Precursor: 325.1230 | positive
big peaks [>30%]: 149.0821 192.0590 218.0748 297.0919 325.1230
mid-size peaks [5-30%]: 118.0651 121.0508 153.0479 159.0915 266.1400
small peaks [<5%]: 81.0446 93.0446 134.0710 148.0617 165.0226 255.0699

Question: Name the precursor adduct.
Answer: [M+H]+
Question: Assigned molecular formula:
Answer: C16H16N6S
Question: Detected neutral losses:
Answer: C2H4 (ethylene) to 297.0919
Question: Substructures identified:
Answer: benzene ring, pyrazole
Question: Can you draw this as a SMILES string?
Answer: CCn1nc(C)cc1-c1nn2c(-c3ccc(C)cc3)nnc2s1
Question: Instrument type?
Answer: Orbitrap ID-X
Question: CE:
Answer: NCE 30
